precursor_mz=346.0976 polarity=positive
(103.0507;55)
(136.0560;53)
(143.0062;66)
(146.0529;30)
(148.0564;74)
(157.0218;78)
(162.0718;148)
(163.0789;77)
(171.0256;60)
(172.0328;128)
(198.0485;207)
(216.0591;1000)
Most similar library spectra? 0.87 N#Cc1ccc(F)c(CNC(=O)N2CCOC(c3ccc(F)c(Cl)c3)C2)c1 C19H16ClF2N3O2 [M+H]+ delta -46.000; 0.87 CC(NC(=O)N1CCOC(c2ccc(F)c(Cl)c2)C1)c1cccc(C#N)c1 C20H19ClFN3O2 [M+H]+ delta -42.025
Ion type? [M+H]+
Neutral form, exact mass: 345.0892
Molecular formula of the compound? C14H17ClFN3O4
Molecular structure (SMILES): C(N)(=O)NC(CO)C(=O)N1CCOC(c2ccc(F)cc2Cl)C1
Instrument: Bruker timsTOF Pro 2
Which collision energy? 40 eV
CCS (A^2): 177.3
